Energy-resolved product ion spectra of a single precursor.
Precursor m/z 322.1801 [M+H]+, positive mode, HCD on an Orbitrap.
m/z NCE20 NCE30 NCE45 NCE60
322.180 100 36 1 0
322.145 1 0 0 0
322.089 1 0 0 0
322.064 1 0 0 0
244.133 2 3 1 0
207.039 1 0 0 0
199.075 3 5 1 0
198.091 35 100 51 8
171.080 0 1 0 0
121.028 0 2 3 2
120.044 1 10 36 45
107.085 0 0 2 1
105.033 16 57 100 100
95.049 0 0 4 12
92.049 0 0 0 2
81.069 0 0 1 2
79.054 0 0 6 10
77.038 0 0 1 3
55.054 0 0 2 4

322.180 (C21H24NO2+) dominates at low energy and 105.033 (C7H5O+) at high energy.
Assign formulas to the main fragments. 198.091 C13H12NO+, 120.044 C7H6NO+, 105.033 C7H5O+, 95.049 C6H7O+, 79.054 C6H7+
Proposed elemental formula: C21H23NO2
Report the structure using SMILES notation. O=C(CCC1CCCC1)Nc1ccc(C(=O)c2ccccc2)cc1
Assigned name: N-(4-benzoylphenyl)-3-cyclopentylpropanamide
